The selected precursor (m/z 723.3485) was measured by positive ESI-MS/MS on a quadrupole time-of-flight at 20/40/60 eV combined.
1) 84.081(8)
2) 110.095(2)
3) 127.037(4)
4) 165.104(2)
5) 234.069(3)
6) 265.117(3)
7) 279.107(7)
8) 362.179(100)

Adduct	[2M+H]+
Neutral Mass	361.1714
Formula	C18H21F2N5O
Precursor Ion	C36H43F4N10O2+
Fragments	362.179 C18H22F2N5O+, 84.081 C5H10N+
Rdbe	10
Smiles	O=C(c1cn(C2CCNCC2)nn1)N(Cc1ccc(F)cc1F)C1CC1
